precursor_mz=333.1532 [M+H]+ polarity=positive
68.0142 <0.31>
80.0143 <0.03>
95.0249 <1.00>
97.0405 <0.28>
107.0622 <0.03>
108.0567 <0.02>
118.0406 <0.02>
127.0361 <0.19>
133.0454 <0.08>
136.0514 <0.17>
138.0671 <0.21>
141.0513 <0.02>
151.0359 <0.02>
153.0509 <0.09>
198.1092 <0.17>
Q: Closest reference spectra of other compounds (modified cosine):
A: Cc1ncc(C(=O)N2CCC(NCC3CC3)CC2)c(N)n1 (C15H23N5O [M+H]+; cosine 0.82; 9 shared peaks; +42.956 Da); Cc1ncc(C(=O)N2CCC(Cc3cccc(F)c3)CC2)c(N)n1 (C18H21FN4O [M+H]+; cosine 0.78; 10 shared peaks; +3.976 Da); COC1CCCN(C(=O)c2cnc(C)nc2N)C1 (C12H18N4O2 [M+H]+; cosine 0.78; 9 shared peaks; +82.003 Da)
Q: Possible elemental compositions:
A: C17H18F2N4O (+3.2 ppm), C9H22F2N6O3S (+5.1 ppm), C12H25FO9 (-7.0 ppm), C8H22ClFN8O3 (-8.5 ppm), C11H23ClF2N4O3 (+9.8 ppm); 49 CHNOPSFCl formulas within 10 ppm
Q: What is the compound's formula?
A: C17H18F2N4O
Q: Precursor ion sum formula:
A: C17H19F2N4O+
Q: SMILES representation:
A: Cc1ncc(C(=O)N2CCC(c3ccc(F)c(F)c3)CC2)c(N)n1
Q: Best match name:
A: 5-[4-(3,4-difluorophenyl)piperidine-1-carbonyl]-2-methylpyrimidin-4-amine
Q: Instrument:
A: Bruker timsTOF Pro 2
Q: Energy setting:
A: 60 eV
Q: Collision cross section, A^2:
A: 184.0
